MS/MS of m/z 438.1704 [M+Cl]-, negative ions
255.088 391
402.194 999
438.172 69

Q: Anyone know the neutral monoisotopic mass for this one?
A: 403.2008
Q: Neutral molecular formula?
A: C23H25N5O2
Q: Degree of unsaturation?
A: 14
Q: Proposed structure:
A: Cc1cc(C)c(N2CC(C(=O)NCc3ccnc(-n4ccnc4)c3)CC2=O)c(C)c1
Q: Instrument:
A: Orbitrap ID-X
Q: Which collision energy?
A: 20% (normalized)
